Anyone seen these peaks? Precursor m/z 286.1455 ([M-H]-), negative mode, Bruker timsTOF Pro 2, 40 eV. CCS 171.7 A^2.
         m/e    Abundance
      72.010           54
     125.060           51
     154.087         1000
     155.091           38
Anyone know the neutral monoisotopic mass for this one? 287.1521. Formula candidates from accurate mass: C17H21NO3 (+2.2 ppm), C15H23F2NS (+3.0 ppm), C7H22FN7O2S (-4.2 ppm), C11H22N5O2P (+5.8 ppm), C15H18FN5 (-6.4 ppm); 16 CHNOPSFCl formulas within 10 ppm. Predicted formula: C17H21NO3. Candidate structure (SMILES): Cc1ccccc1CC(=O)N1CC2(CCCC2)C1C(=O)O.
